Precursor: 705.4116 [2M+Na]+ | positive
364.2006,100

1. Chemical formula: C20H27N3O2
2. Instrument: Bruker timsTOF Pro 2
3. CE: 20/40/60 eV combined
4. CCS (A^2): 285.5
